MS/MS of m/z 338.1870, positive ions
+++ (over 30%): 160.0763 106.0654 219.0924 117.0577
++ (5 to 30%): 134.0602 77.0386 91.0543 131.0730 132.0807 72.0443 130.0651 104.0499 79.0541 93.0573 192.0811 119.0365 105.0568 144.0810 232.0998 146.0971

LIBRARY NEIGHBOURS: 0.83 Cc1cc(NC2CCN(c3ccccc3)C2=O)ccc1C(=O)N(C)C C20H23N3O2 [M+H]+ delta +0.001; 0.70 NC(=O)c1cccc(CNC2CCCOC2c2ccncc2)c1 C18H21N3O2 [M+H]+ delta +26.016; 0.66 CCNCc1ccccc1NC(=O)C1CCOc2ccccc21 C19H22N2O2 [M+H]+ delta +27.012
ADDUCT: [M+H]+
NEUTRAL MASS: 337.1790
CANDIDATE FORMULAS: C20H23N3O2 (+2.1 ppm), C15H24ClN7 (+4.6 ppm), C14H25F2N3O4 (-4.7 ppm); 30 CHNOPSFCl formulas within 10 ppm
FORMULA: C20H23N3O2
SMILES: Cc1ccc(C(=O)N(C)C)cc1NC1CCN(c2ccccc2)C1=O
NAME: N,N,4-trimethyl-3-[(2-oxo-1-phenylpyrrolidin-3-yl)amino]benzamide
INSTRUMENT: Bruker timsTOF Pro 2
COLLISION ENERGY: 60 eV
CCS: 181.9
